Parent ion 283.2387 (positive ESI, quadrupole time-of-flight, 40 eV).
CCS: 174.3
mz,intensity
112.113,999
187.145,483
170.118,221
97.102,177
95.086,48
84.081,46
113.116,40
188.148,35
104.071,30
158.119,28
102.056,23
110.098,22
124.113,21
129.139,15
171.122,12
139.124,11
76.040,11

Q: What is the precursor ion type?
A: [M+H]+
Q: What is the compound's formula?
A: C16H30N2O2
Q: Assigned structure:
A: CC(N)C1CCCN(C(=O)COC2CCCCC2C)C1
